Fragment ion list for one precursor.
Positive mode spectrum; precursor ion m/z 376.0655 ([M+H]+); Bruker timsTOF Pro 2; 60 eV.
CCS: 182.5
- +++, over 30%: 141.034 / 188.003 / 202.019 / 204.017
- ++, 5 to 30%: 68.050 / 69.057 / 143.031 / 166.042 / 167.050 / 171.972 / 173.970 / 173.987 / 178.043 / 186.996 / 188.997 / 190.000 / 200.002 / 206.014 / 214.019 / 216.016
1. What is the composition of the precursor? C15H20Cl2N3O2S+
2. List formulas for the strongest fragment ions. 214.019 C10H10Cl2N+; 200.002 C9H8Cl2N+; 188.003 C8H8Cl2N+; 173.987 C7H6Cl2N+; 171.972 C7H4Cl2N+; 166.042 C9H9ClN+; 69.057 C4H7N+; 68.050 C4H6N+
3. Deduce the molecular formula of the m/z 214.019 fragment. C10H10Cl2N+
4. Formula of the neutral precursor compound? C15H19Cl2N3O2S
5. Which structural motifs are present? aniline nitrogen; nitrile; sulfonamide; benzene ring; aryl chloride
6. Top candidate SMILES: N#CCCCS(=O)(=O)N1CCCN(c2ccc(Cl)c(Cl)c2)CC1
